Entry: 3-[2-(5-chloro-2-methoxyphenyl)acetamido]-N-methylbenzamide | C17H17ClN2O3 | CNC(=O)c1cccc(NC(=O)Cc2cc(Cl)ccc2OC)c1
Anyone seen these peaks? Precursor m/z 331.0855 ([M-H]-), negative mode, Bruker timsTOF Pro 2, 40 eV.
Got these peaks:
s [over 30%]: [140.003 [C7H5ClO-]	118.030 [C7H4NO-]]
m [5 to 30%]: [175.051 [C9H7N2O2-]	166.005 [C8H5ClNO-]]
w [up to 5%]: [299.055	155.027 [C8H8ClO-]]
